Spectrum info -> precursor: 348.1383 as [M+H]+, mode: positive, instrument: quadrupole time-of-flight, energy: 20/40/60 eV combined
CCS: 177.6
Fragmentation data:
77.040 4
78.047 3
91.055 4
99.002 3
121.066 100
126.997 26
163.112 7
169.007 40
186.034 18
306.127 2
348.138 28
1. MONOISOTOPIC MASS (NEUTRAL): 347.1304
2. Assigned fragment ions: 169.007 C6H5N2O2S+, 163.112 C11H15O+, 126.997 C4H3N2OS+, 121.066 C8H9O+, 99.002 C3H3N2S+, 91.055 C7H7+, 77.040 C6H5+
3. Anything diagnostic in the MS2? 121.066 = methoxybenzyl; 91.055 = benzyl/tropylium; 77.040 = phenyl
4. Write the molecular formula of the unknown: C17H21N3O3S
5. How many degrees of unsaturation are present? 9
6. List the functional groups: amide, methoxy, benzene ring, thiazole
7. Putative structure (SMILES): COc1ccc(CCC(C)NC(=O)c2csc(NC(C)=O)n2)cc1
8. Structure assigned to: 2-acetamido-N-[4-(4-methoxyphenyl)butan-2-yl]-1,3-thiazole-4-carboxamide
